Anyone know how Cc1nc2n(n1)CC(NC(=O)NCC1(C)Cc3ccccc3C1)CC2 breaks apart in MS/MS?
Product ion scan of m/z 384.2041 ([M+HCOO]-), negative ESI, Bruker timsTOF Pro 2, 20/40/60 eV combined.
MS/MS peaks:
[95.0490 [4] C6H7O-, 96.0569 [4] C4H6N3-, 110.0722 [4] C5H8N3-, 151.0989 [59] C7H11N4-, 338.1989 [100] C19H24N5O-, 384.2048 [9]]
